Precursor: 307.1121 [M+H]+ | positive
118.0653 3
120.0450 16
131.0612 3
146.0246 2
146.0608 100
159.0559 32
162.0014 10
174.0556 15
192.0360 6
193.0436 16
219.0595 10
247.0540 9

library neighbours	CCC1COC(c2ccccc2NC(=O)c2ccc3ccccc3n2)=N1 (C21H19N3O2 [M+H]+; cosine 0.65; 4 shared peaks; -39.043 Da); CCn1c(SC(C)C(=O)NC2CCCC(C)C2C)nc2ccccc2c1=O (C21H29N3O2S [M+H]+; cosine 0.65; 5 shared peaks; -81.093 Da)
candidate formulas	C11H21ClF2O5 (+0.9 ppm), C15H18N2O3S (+3.3 ppm), C18H14F4 (+5.4 ppm), C11H22Cl2F2N2O (-9.5 ppm); 54 CHNOPSFCl formulas within 10 ppm
formula	C15H18N2O3S
fragments	247.0540 C12H11N2O2S+, 219.0595 C11H11N2OS+, 193.0436 C9H9N2OS+, 192.0360 C9H8N2OS+, 162.0014 C8H4NOS+, 159.0559 C9H7N2O+, 131.0612 C8H7N2+
smiles	c1cccc2nc(SC(C)C(=O)OCCC)n(C)c(=O)c12
instrument	Bruker timsTOF Pro 2
collision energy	40 eV
ccs	169.1
